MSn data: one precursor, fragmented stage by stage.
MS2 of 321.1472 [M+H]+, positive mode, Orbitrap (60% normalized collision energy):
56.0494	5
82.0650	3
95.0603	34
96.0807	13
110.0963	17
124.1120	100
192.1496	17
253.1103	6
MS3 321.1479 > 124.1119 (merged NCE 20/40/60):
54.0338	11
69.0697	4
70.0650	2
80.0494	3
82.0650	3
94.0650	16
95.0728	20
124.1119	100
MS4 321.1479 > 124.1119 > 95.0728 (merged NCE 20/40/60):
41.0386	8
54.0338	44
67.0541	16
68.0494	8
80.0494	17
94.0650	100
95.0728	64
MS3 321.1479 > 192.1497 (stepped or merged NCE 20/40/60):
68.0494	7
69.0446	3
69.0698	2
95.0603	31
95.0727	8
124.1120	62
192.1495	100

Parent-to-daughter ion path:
C16H22ClN4O+ -(C8H8ClN3O)-> C8H14N+ -(C2H5)-> C6H9N+
C16H22ClN4O+ -(C5H4ClNO)-> C11H18N3+
Provide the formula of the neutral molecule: C16H21ClN4O. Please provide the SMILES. C1(COc2ccncc2Cl)CCN(CCn2cccn2)CC1.
